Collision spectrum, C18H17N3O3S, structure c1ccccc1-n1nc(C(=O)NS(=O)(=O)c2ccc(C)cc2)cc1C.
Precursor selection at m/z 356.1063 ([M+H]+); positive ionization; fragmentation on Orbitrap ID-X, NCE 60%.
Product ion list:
65.038 (2), 89.039 (5, C7H5+), 91.054 (14, C7H7+), 103.054 (3), 109.065 (5), 116.049 (14), 117.057 (2), 118.065 (3), 119.060 (3), 130.065 (15), 142.053 (50), 156.068 (4), 157.076 (4, C10H9N2+), 184.087 (4, C11H10N3+), 185.071 (8, C11H9N2O+), 203.082 (100)
